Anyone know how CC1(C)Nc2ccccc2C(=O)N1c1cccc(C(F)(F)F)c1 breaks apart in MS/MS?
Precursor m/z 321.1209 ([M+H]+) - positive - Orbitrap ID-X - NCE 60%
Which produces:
>30%: 117.057 [C8H7N+], 160.076 [C10H10NO+]. 5-30%: 91.054, 105.070, 132.081 [C9H10N+]. <5%: 95.060, 115.054 [C9H7+], 118.065 [C8H8N+], 131.073 [C9H9N+].
